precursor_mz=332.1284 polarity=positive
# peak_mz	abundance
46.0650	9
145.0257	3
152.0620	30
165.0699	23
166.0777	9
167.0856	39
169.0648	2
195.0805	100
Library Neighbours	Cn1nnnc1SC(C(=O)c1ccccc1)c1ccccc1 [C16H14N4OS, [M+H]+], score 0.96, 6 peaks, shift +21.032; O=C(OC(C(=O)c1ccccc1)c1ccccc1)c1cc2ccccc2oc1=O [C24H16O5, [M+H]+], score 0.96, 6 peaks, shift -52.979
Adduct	[M+H]+
Candidate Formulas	C10H22FN3O6S (-0.6 ppm), C21H17NO3 (+0.8 ppm), C12H26ClNO5S (-2.7 ppm), C15H18N5O2P (+4.0 ppm), C11H23FNO7P (+4.6 ppm); 30 CHNOPSFCl formulas within 5 ppm
Formula	C21H17NO3
Fragments	195.0805 C14H11O+, 167.0856 C13H11+, 166.0777 C13H10+, 165.0699 C13H9+, 152.0620 C12H8+
Rdbe	14
Class	Benzenoids > Benzene and substituted derivatives > Benzoic acids and derivatives
Smiles	CC(=CC(=O)Nc1ccccc1C(=O)O)c1ccc2ccccc2c1
Instrument	Orbitrap ID-X
Collision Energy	stepped or merged NCE 15/20/60
